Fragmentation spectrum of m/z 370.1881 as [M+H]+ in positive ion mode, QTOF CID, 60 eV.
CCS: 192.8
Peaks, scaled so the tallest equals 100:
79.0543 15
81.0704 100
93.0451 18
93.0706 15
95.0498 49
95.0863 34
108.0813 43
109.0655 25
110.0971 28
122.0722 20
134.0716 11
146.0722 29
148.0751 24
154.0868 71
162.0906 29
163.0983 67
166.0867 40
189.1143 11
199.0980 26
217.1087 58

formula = C19H23N5O3
smiles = Cc1nn(C)c2ncc(NC(=O)CCN3C(=O)C4CCCCC4C3=O)cc12
name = N-{1,3-dimethyl-1H-pyrazolo[3,4-b]pyridin-5-yl}-3-(1,3-dioxo-octahydro-1H-isoindol-2-yl)propanamide
